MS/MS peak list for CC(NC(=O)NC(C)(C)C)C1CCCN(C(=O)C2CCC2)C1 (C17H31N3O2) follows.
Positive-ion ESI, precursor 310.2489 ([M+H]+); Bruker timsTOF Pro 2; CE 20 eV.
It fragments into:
strong (>30%): 211.1808 [C12H23N2O+] 237.1602 [C13H21N2O2+]
medium (5-30%): 194.1546 [C12H20NO+] 155.1189 [C8H15N2O+] 112.1129 [C7H14N+] 74.0968 [C4H12N+]
weak (<5%): 310.2502 [C17H32N3O2+]
